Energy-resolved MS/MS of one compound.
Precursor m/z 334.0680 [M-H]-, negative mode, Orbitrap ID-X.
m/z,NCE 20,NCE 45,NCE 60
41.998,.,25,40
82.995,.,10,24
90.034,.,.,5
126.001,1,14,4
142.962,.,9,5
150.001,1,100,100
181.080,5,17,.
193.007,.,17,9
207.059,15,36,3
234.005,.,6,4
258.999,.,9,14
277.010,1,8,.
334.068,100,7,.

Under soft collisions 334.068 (C15H16N3O2S2-) leads; under hard collisions 150.001 (C7H4NOS-) leads.
- Which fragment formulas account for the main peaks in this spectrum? 258.999 C12H7N2OS2-; 207.059 C10H11N2OS-; 193.007 C8H5N2O2S-; 181.080 C9H13N2S-; 150.001 C7H4NOS-; 126.001 C5H4NOS-; 82.995 C4H3S-; 41.998 CNO-
- State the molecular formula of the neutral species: C15H17N3O2S2
- Structure, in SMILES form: CCN1CCc2c(sc(NC(=O)c3cccs3)c2C(N)=O)C1
